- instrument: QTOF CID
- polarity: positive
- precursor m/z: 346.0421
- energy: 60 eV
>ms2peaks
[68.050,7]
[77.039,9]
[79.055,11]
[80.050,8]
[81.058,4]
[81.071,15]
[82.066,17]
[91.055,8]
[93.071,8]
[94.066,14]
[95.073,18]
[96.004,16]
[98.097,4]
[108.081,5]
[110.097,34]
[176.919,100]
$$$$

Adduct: [M+H]+
Candidate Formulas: C13H7N5O7 (+0.8 ppm), C11H15ClF2NO5P (+1.1 ppm), C16H12ClN3O2S (+2.7 ppm); 115 CHNOPSFCl formulas within 10 ppm
Formula: C16H12ClN3O2S
Precursor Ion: C16H13ClN3O2S+
Fragments: 80.050 C5H6N+; 79.055 C6H7+; 77.039 C6H5+; 68.050 C4H6N+
Smiles: O=C(NCc1cnc(-c2ccc(Cl)cc2)s1)c1cc[nH]c(=O)c1
